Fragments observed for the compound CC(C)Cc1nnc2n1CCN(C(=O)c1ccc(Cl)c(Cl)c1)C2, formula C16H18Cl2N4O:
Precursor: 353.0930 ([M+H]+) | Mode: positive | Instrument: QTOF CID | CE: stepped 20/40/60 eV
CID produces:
108.984 (47), 144.961 (316), 172.957 (877), 353.095 (999)
